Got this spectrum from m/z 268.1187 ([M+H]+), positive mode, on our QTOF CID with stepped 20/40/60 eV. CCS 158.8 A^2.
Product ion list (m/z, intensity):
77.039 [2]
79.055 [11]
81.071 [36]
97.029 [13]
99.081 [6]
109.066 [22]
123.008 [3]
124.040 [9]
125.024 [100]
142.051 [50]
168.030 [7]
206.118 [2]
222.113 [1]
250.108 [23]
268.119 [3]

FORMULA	C13H17NO5
SMILES	O=C(O)c1occc1CNC(=O)C1(O)CCCCC1
